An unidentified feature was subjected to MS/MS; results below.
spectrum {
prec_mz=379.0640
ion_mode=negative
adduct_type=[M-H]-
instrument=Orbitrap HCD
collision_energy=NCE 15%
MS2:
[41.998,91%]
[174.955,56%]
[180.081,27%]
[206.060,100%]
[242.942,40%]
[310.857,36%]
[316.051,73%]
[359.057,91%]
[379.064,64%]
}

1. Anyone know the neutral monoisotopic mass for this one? 380.0728
2. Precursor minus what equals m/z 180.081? C8H3ClFNO2
3. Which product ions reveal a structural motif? 41.998 = cyanate
4. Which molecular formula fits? C21H14ClFN2O2
5. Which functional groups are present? amide; urea; benzene ring; aryl fluoride; aryl chloride
6. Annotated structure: O=C(NC(=O)c1c(F)cccc1Cl)NC1c2ccccc2-c2ccccc21
